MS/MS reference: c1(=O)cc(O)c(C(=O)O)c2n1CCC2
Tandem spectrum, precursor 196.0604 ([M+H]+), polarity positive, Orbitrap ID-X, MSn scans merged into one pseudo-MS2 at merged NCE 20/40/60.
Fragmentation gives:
196.060	100	C9H10NO4+
110.060	28	C6H8NO+
134.060	23	C8H8NO+
68.997	12
152.070	10	C8H10NO2+
54.034	6
82.065	4
86.003	4
51.023	2
125.010	2	C5H3NO3+
55.054	2
